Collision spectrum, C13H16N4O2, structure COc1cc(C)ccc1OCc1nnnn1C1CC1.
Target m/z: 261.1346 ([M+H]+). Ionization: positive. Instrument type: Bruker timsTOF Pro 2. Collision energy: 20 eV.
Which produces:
major, 30-100%:
136.052; 138.068; 151.076 [C9H11O2+]
moderate, 5-30%:
123.045 [C7H7O2+]; 175.076; 218.118; 261.135 [C13H17N4O2+]
minor, 0-5%:
123.081 [C8H11O+]; 124.075; 146.062; 186.091
